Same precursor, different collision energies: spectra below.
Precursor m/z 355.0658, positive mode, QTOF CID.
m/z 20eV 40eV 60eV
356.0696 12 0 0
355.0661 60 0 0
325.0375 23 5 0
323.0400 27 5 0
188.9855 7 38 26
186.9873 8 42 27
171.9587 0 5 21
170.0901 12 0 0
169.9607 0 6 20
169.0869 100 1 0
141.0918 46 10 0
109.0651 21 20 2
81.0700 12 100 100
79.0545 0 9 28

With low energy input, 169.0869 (C9H13O3+) is the prominent product ion; with high energy input, 81.0700 (C6H9+) is.
Adduct: [M+H]+
Fragments: 323.0400 C14H16BrN2O2+; 186.9873 C6H8BrN2+; 169.9607 C6H5BrN+; 169.0869 C9H13O3+; 141.0918 C8H13O2+; 109.0651 C7H9O+; 81.0700 C6H9+; 79.0545 C6H7+
Formula: C15H19BrN2O3
Smiles: COC(=O)C1CCCC(C(=O)Nc2ccc(Br)c(C)n2)C1
